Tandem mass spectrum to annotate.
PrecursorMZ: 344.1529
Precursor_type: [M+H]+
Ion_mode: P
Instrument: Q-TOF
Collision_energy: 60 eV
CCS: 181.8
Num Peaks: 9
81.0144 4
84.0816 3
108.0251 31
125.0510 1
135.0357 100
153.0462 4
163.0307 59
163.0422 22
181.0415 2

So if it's [M+H]+, the molecule itself is 344.1529 - 1.0073 = 343.1456 Da.
formula_candidates=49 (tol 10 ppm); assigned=C17H18FN5O2; error=+3.4 ppm; rdbe=11
How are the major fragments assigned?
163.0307 C8H4FN2O+, loss of C9H15N3O
135.0357 C7H4FN2+, loss of C10H15N3O2
Substructure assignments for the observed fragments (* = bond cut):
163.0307 *C(=O)c1cc(F)cc2[nH]cnc12
135.0357 *c1cc(F)cc2[nH]cnc12
In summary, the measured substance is CCc1nc(C2CCCCN2C(=O)c2cc(F)cc3[nH]cnc23)no1, of composition C17H18FN5O2.
WARNING: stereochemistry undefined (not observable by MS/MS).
